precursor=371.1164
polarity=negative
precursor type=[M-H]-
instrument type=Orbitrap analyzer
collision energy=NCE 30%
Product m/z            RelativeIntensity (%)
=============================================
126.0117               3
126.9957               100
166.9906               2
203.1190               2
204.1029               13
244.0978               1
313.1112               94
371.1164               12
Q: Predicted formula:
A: C20H21ClN2O3
Q: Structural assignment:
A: Cc1ccc(NC(=O)COc2ccc(Cl)cc2)cc1N1CCCCC1=O
